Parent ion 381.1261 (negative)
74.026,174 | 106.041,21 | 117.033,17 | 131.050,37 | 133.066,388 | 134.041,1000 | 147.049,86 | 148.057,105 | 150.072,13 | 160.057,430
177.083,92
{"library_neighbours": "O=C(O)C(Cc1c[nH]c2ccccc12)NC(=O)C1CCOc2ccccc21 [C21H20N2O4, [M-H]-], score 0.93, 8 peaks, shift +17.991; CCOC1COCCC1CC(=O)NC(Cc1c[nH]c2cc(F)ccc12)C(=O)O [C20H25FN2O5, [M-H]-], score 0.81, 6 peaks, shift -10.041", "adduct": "[M-H]-", "candidate_formulas": "C21H19FN2O4 (+1.3 ppm), C12H18F4N8S (+5.9 ppm), C11H18ClF3N10 (-6.0 ppm); 134 CHNOPSFCl formulas within 10 ppm", "formula": "C21H19FN2O4", "fragments": "160.057 C10H7FN-; 148.057 C9H7FN-; 134.041 C8H5FN-; 133.066 C9H9O-; 74.026 C2H4NO2-", "diagnostic_ions": "74.026 = glycinate", "rdbe": "13", "smiles": "O=C(O)C(Cc1c[nH]c2cc(F)ccc12)NC(=O)C1CCOc2ccccc21", "instrument": "Bruker timsTOF Pro 2", "collision_energy": "60 eV", "ccs": "186.5"}
